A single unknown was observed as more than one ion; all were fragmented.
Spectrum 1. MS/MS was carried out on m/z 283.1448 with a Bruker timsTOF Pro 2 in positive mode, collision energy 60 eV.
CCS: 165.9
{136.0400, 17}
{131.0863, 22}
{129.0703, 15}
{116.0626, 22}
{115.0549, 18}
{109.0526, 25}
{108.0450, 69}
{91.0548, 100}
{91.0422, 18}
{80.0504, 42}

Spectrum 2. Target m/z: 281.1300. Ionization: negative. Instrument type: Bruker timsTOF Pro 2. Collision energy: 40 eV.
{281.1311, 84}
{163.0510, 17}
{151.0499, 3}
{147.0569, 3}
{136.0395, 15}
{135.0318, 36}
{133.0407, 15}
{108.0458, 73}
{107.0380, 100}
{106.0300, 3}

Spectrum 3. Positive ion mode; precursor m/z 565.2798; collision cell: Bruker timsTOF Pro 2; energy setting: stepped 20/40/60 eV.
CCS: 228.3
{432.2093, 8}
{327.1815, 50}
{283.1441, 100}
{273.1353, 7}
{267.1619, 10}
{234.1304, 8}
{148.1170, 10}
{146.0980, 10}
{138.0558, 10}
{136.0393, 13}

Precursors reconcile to 282.1375 from 283.1448 as [M+H]+, 282.1373 from 281.1300 as [M-H]-, 282.1363 from 565.2798 as [2M+H]+.
Provide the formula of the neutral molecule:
C17H18N2O2
Peak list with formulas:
from the [2M+H]+ precursor, 283.1441 C17H19N2O2+, 146.0980 C10H12N+, 138.0558 C7H8NO2+, 136.0393 C7H6NO2+
Inferred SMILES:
Cc1cc(=O)[nH]cc1C(=O)N1CCCC1c1ccccc1
